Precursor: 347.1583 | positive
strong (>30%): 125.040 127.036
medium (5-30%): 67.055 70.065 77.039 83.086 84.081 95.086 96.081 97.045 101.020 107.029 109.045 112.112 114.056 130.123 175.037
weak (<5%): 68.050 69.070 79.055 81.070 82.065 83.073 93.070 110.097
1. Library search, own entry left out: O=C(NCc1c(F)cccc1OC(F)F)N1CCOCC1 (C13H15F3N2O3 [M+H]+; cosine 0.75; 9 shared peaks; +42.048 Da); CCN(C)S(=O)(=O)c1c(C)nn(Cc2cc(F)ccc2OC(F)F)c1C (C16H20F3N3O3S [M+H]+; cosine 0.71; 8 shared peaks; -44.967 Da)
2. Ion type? [M+H]+
3. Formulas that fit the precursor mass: C16H21F3N2O3 (+1.7 ppm), C24H20F2 (-6.6 ppm), C16H24ClF5 (+6.8 ppm); 65 CHNOPSFCl formulas within 10 ppm
4. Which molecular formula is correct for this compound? C16H21F3N2O3
5. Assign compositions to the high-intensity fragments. 130.123 C7H16NO+, 127.036 C7H5F2+, 125.040 C7H6FO+, 112.112 C7H14N+, 70.065 C4H8N+
6. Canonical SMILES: CC1(CO)CCN(C(=O)NCc2c(F)cccc2OC(F)F)CC1
7. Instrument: Bruker timsTOF Pro 2
8. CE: 60 eV
9. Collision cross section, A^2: 176.7
